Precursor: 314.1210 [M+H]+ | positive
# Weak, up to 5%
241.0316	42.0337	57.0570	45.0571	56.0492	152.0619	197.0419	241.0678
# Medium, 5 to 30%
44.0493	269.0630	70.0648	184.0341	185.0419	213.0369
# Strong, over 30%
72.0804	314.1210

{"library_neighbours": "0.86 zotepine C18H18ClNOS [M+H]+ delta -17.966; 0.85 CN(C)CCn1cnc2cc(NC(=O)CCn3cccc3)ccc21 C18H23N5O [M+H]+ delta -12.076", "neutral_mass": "313.1136", "candidate_formulas": "C9H21FN5O2PS (-0.1 ppm), C18H19NO2S (+0.2 ppm), C12H22Cl2FN3O (+4.2 ppm); 18 CHNOPSFCl formulas within 5 ppm", "formula": "C18H19NO2S", "fragments": "269.0630 C16H13O2S+, 184.0341 C12H8S+, 72.0804 C4H10N+, 70.0648 C4H8N+, 44.0493 C2H6N+", "groups": "ketone; tertiary amine; benzene ring", "smiles": "CN(C)CCOc1ccc2c(c1)Sc1ccccc1CC2=O", "instrument": "Orbitrap ID-X, MSn scans merged into one pseudo-MS2", "collision_energy": "NCE 20/30/40/60 merged"}
